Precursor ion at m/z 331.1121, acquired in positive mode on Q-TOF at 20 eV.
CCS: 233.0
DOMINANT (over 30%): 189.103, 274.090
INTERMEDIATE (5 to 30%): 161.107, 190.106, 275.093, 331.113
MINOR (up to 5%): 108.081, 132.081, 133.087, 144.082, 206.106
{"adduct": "[M+H]+", "candidate_formulas": "C17H18N2O3S (+3.1 ppm), C14H22ClF3OS (+4.9 ppm), C12H18F4N2O2S (+7.0 ppm), C14H19F5OS (-8.6 ppm), C17H15FN2O4 (+9.8 ppm); 73 CHNOPSFCl formulas within 10 ppm", "formula": "C17H18N2O3S", "fragments": "274.090 C15H16NO2S+, 189.103 C11H13N2O+, 161.107 C10H13N2+", "groups": "lactam; sulfone; aniline nitrogen; benzene ring", "name": "3-({3-[(benzenesulfonyl)methyl]phenyl}amino)pyrrolidin-2-one", "smiles": "O=C1NCCC1Nc1cccc(CS(=O)(=O)c2ccccc2)c1"}
